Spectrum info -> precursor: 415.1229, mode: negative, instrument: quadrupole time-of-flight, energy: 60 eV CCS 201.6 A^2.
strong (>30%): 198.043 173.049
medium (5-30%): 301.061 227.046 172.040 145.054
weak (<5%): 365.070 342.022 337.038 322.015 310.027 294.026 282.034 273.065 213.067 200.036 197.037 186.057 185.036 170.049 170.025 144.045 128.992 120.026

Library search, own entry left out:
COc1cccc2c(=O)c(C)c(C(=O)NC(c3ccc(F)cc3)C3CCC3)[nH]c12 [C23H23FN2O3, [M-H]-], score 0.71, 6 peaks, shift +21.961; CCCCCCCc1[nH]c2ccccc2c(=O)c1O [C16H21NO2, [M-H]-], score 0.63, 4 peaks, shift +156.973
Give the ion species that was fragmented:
[M-H]-
Neutral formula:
C22H22ClFN2O3
What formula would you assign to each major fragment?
337.038 C18H10ClN2O3-, 213.067 C12H9N2O2-, 198.043 C11H6N2O2-, 172.040 C10H6NO2-, 144.045 C9H6NO-
Q: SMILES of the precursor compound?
CC(C)C(NC(=O)c1[nH]c2c(OC)cccc2c(=O)c1C)c1ccc(Cl)cc1F
